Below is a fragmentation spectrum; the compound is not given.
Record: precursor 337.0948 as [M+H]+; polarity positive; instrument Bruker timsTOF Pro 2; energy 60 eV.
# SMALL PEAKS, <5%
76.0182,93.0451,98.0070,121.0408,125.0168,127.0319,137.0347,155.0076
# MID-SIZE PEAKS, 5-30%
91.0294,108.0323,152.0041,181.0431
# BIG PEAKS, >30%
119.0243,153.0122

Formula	C12H15F3N4O2S
Smiles	C(NC(=O)Nc1ccc(SCC)nc1)C(=O)NCC(F)(F)F
